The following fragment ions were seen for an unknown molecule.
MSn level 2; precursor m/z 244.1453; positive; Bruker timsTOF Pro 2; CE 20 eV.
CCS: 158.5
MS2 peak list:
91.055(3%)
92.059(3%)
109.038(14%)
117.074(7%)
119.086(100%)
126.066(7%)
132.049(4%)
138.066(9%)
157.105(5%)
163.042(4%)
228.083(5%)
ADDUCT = [M+H]+
FORMULA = C14H17N3O
SMILES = Cc1ccc(CNC(=O)c2cc(C)n[nH]2)c(C)c1
NAME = N-[(2,4-dimethylphenyl)methyl]-3-methyl-1H-pyrazole-5-carboxamide
